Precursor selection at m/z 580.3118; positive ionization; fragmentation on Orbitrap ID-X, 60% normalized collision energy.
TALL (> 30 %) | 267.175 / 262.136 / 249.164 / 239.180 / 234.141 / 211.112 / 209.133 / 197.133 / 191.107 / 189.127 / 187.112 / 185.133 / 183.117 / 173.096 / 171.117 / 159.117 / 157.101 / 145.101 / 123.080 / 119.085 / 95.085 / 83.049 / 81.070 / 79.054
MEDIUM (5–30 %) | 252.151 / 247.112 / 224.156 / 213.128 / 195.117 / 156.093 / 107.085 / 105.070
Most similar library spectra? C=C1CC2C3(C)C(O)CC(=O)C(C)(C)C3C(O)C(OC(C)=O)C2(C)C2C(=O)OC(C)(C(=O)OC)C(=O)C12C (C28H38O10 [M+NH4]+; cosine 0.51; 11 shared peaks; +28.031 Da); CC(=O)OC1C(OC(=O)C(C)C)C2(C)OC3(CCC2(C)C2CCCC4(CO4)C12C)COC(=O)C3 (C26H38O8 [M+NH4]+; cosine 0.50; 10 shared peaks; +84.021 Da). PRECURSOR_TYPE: [M+NH4]+. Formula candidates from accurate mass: C30H42O10 (+0.3 ppm), C20H42F3N8O3PS (-1.9 ppm), C24H43N4O9P (+2.1 ppm), C24H35F5N8O2 (-4.2 ppm), C21H42Cl2F6N6 (+4.9 ppm); 175 CHNOPSFCl formulas within 5 ppm. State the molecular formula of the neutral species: C30H42O10. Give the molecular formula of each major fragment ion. 191.107 C12H15O2+, 123.080 C8H11O+, 95.085 C7H11+. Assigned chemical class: Lipids and lipid-like molecules > Prenol lipids > Diterpenoids. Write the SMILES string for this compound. CCCC(=O)OC1C(C)CC2(OC(C)=O)C(=O)C3(C)C4CC(C)(C)C(OC(C)=O)C4C(=O)C3(C)C(OC(C)=O)C12.
